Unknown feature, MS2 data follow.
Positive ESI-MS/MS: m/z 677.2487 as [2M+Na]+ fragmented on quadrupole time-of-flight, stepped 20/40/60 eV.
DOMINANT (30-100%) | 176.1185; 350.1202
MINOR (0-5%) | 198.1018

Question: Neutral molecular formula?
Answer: C14H16F3N5O
Question: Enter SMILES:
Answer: FC(F)(F)Cc1nnc(C2CCCCN2Cc2ncccn2)o1
Question: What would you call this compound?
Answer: 2-({2-[5-(2,2,2-trifluoroethyl)-1,3,4-oxadiazol-2-yl]piperidin-1-yl}methyl)pyrimidine
